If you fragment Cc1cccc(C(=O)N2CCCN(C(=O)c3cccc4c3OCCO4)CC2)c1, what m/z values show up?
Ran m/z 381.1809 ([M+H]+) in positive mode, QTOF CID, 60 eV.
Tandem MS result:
strong (>30%): 107.0131 [C6H3O2+] 163.0398 [C9H7O3+]
medium (5-30%): 77.0386 [C6H5+] 79.0543 [C6H7+] 91.0544 [C7H7+] 107.0496 [C7H7O+] 119.0493 [C8H7O+] 135.0445 [C8H7O2+]
